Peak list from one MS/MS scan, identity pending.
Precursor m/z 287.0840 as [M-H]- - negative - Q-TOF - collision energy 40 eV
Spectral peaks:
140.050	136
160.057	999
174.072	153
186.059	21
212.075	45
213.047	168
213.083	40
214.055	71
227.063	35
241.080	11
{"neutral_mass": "288.0910", "precursor_ion": "C15H12FN2O3-", "fragments": "213.047 C12H6FN2O-; 160.057 C10H7FN-; 140.050 C10H6N-", "formula": "C15H13FN2O3", "rdbe": "10", "groups": "carboxylic acid; amide; benzene ring; pyridine; aryl fluoride", "name": "1-(7-fluoro-2-methylquinoline-4-amido)cyclopropane-1-carboxylic acid", "smiles": "O=C(NC1(C(=O)O)CC1)c1cc(C)nc2cc(F)ccc12"}
